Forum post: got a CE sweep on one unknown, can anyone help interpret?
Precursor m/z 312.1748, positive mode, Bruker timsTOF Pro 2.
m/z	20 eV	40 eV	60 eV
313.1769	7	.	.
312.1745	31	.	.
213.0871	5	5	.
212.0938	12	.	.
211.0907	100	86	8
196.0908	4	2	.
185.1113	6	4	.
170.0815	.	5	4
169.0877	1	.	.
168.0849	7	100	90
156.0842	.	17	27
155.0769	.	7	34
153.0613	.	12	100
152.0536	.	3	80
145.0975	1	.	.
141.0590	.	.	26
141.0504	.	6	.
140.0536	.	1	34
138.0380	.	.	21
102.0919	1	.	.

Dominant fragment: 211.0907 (C10H15N2OS+) at low energy, 153.0613 (C8H11NS+) at high energy.
{"adduct": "[M+H]+", "fragments": "211.0907 C10H15N2OS+; 168.0849 C9H14NS+; 156.0842 C8H14NS+; 155.0769 C8H13NS+; 153.0613 C8H11NS+; 152.0536 C8H10NS+; 140.0536 C7H10NS+; 138.0380 C7H8NS+", "formula": "C15H25N3O2S", "smiles": "CC(C)(C)c1csc(CCNC(=O)NCC2CCOC2)n1", "name": "3-[2-(4-tert-butyl-1,3-thiazol-2-yl)ethyl]-1-[(oxolan-3-yl)methyl]urea"}
